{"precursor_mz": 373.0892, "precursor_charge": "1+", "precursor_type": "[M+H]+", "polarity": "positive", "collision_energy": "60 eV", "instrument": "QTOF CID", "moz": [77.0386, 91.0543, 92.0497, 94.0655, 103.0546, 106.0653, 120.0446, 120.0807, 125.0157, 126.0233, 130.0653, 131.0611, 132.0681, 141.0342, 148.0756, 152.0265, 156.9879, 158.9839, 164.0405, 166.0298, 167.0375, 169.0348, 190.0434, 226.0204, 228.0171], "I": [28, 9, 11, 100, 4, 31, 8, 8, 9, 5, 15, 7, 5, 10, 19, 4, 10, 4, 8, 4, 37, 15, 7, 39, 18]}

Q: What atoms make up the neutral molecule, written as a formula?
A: C18H17ClN4OS
Q: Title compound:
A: 3-{[4-(3-chloro-4-methylphenyl)-4H-1,2,4-triazol-3-yl]sulfanyl}-N-phenylpropanamide
Q: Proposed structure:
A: Cc1ccc(-n2cnnc2SCCC(=O)Nc2ccccc2)cc1Cl
